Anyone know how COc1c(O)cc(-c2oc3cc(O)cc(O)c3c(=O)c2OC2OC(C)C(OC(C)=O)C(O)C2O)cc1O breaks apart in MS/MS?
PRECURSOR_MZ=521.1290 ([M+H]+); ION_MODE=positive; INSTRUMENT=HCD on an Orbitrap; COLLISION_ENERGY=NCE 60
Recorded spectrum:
dominant, >30%: 69.033, 318.037
intermediate, 5-30%: 83.049, 111.044, 333.061, 71.049, 85.028, 290.042, 55.054, 219.029, 153.018, 301.035
